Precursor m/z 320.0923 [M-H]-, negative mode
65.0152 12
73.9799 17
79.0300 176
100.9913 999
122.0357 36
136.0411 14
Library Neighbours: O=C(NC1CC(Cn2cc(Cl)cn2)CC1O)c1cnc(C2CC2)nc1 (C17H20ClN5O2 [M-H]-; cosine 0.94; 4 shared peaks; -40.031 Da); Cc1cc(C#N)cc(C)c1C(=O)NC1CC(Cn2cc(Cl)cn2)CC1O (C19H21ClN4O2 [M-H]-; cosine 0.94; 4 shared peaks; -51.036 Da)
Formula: C14H16ClN5O2
Smiles: O=C(NC1CC(Cn2cc(Cl)cn2)CC1O)c1ccnnc1
Name: rac-N-[(1R,2R)-4-[(4-chloro-1H-pyrazol-1-yl)methyl]-2-hydroxycyclopentyl]pyridazine-4-carboxamide
Instrument: Bruker timsTOF Pro 2
Collision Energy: 40 eV
Ccs: 176.4
